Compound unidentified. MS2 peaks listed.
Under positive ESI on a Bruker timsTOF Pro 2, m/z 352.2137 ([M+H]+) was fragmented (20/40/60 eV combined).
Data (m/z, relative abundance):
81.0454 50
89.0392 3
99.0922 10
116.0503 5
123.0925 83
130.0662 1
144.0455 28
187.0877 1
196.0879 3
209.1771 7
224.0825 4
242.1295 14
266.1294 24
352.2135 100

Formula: C20H25N5O
Smiles: CC(C)n1ccnc1CN1CCN(C(=O)c2cc3ccccc3[nH]2)CC1
Name: 2-(4-{[1-(propan-2-yl)-1H-imidazol-2-yl]methyl}piperazine-1-carbonyl)-1H-indole
